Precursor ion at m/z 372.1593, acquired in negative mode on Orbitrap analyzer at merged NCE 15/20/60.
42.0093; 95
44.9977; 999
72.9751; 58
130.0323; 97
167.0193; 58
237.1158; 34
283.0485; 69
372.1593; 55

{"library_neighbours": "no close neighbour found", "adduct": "[M+Cl]-", "candidate_formulas": "C19H31NS2 (+0.3 ppm), C11H24F5N5O (-0.6 ppm), C19H23N5O (-1.1 ppm), C11H25ClFN9 (-1.9 ppm), C16H24FN5O2 (-4.5 ppm); 11 CHNOPSFCl formulas within 5 ppm", "formula": "C19H23N5O", "precursor_ion": "C19H23ClN5O-", "name": "N-BUTYL-2-{5,7-DIMETHYL-2-PHENYL-[1,2,4]TRIAZOLO[1,5-A]PYRIMIDIN-6-YL}ACETAMIDE", "smiles": "c1ccccc1-c1nc2nc(C)c(CC(=O)NCCCC)c(C)n2n1"}
